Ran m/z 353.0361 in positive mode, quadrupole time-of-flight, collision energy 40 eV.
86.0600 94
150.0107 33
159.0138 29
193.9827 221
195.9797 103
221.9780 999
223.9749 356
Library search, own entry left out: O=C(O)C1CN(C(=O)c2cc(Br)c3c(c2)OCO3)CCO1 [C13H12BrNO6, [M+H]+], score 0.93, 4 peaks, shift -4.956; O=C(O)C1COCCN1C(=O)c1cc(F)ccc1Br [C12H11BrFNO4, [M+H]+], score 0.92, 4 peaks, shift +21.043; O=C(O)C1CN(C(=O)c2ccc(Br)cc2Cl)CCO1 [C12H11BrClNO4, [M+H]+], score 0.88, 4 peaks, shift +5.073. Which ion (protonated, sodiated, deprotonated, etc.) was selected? [M+H]+. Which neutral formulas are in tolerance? C15H13ClN2O4S (+1.0 ppm), C11H12ClF2N4O3P (-4.4 ppm), C13H10ClFN6OS (-6.0 ppm); 151 CHNOPSFCl formulas within 10 ppm. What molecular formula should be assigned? C15H13ClN2O4S. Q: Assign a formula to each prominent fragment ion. 221.9780 C10H5ClNOS+, 193.9827 C9H5ClNS+, 86.0600 C4H8NO+. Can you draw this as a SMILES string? O=C(O)C1COCCN1C(=O)c1csc(-c2cccc(Cl)c2)n1.
